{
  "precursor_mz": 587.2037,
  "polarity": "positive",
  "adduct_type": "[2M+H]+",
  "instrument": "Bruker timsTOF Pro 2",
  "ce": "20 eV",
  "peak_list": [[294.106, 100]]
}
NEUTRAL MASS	293.0976
FORMULA	C14H13F2N3O2
PRECURSOR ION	C28H27F4N6O4+
